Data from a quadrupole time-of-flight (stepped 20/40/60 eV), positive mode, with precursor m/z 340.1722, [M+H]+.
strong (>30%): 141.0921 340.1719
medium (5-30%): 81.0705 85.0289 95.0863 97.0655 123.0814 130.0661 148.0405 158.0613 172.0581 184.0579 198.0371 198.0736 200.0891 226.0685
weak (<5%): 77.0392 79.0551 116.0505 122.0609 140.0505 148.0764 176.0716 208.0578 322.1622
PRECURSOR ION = C18H24F2NO3+
FORMULA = C18H23F2NO3
SMILES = O=C(CCC1CCCCO1)N1CCCc2cc(OC(F)F)ccc21
